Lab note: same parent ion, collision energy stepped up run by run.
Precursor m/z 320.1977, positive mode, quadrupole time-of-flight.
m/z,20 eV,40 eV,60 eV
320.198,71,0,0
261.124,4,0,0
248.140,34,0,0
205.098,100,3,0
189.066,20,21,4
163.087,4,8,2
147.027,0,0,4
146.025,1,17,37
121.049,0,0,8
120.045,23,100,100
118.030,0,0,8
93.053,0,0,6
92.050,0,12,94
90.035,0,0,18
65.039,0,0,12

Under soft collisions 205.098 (C11H13N2O2+) leads; under hard collisions 120.045 (C7H6NO+) leads.
Q: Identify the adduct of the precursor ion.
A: [M+H]+
Q: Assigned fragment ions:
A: 248.140 C13H18N3O2+; 205.098 C11H13N2O2+; 189.066 C10H9N2O2+; 146.025 C8H4NO2+; 120.045 C7H6NO+; 92.050 C6H6N+; 90.035 C6H4N+; 65.039 C5H5+
Q: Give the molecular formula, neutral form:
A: C17H25N3O3
Q: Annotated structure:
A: CC(C)NC(=O)Nc1ccc(C(=O)N2CCOCC2(C)C)cc1
